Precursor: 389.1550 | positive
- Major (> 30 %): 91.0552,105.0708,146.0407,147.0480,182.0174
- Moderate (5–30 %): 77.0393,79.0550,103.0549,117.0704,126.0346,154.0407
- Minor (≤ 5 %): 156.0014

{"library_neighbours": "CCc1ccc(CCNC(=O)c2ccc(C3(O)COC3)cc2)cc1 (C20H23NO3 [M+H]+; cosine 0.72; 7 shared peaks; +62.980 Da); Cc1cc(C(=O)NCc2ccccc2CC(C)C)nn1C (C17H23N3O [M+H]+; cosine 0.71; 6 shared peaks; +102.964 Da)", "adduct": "[M+H]+", "neutral_mass": "388.1466", "formula": "C20H22ClFN4O", "precursor_ion": "C20H23ClFN4O+", "groups": "alcohol, secondary amine, benzene ring, aryl fluoride, aryl chloride", "smiles": "CC(C)(CO)C(NCc1cn(-c2ccc(F)c(Cl)c2)nn1)c1ccccc1", "instrument": "Bruker timsTOF Pro 2", "collision_energy": "60 eV", "ccs": "198.3"}
